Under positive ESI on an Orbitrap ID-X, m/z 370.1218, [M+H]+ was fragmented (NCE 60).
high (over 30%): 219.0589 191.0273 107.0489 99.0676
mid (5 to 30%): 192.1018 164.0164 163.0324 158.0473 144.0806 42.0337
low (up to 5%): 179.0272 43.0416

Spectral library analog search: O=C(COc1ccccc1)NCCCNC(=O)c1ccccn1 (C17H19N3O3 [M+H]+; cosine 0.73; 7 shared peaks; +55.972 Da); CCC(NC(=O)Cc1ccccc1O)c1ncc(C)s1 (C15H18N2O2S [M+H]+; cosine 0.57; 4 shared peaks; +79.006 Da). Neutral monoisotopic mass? 369.1147. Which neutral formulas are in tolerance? C17H21F2N3S2 (+0.1 ppm), C19H19N3O3S (-0.5 ppm), C12H16FN9O2S (+3.7 ppm); 53 CHNOPSFCl formulas within 5 ppm. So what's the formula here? C19H19N3O3S. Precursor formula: C19H20N3O3S+. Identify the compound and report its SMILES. O=C(COc1ccccc1)NCCCn1nc(-c2cccs2)ccc1=O.
